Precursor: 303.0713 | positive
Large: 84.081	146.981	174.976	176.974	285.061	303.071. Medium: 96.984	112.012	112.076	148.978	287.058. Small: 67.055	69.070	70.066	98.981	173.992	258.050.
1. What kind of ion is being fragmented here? [M+H]+
2. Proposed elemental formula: C13H13ClF2N2O2
3. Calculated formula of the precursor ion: C13H14ClF2N2O2+
4. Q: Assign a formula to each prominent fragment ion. 285.061 C13H12ClF2N2O+, 174.976 C7H2ClF2O+, 146.981 C6H2ClF2+, 112.076 C6H10NO+, 84.081 C5H10N+
5. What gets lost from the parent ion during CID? H2O (water) to 285.061
6. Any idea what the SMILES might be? O=C(NC1CCCCNC1=O)c1cc(F)c(F)cc1Cl
7. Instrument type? Bruker timsTOF Pro 2
8. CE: stepped 20/40/60 eV
9. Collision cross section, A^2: 161.3
